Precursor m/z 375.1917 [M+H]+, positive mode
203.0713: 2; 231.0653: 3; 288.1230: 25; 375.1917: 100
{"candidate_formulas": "C20H26N2O5 (+0.7 ppm), C12H30N4O7S (+2.4 ppm), C23H31ClS (+2.5 ppm); 37 CHNOPSFCl formulas within 5 ppm", "formula": "C20H26N2O5", "fragments": "288.1230 C16H18NO4+; 231.0653 C13H11O4+", "groups": "amide; phenol; tertiary amine; benzene ring; morpholine", "smiles": "Cc1c(CC(=O)NCCCN2CCOCC2)c(=O)oc2c(C)c(O)ccc12", "instrument": "Orbitrap ID-X", "collision_energy": "NCE 20"}
